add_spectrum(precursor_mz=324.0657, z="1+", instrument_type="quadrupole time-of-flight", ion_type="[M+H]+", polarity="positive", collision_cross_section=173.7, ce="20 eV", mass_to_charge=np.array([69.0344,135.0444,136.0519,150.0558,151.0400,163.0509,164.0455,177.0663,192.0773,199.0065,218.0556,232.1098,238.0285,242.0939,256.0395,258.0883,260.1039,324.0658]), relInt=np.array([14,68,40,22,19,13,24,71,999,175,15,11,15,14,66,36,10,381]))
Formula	C13H13N3O5S
Smiles	O=S(=O)(Nc1noc(C2CC2)n1)c1ccc2c(c1)OCCO2
